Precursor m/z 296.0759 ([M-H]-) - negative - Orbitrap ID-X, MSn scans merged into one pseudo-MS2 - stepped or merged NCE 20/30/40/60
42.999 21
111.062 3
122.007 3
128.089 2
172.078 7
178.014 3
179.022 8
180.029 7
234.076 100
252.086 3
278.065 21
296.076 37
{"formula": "C12H16BNO5S", "fragments": "278.065 C12H13BNO4S-, 234.076 C11H13BNO2S-, 180.029 C7H7BNO2S-, 179.022 C7H6BNO2S-, 172.078 C6H11BNO4-, 122.007 C6H4NS-, 111.062 C5H8BO2-, 42.999 BO2-", "groups": "carboxylic acid, amide, thiophene", "smiles": "O=C(O)CC1CCC(NC(=O)Cc2cccs2)B(O)O1", "name": "Vaborbactam"}
